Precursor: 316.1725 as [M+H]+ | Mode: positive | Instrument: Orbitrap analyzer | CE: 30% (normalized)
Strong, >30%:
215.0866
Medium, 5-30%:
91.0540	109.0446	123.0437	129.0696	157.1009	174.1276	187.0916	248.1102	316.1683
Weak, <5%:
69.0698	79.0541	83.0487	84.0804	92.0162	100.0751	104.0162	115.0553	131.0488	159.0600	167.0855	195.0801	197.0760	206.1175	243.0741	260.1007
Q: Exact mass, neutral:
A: 315.1657
Q: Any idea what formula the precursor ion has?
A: C19H26NOS+
Q: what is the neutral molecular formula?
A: C19H25NOS
Q: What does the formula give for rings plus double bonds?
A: 8
Q: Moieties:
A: amide; thioether; benzene ring
Q: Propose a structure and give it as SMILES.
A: O=C(CSC1CCCC1)N1CC2(CC(c3ccccc3)C2)C1
Q: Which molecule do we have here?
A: 2-(cyclopentylsulfanyl)-1-{6-phenyl-2-azaspiro[3.3]heptan-2-yl}ethan-1-one
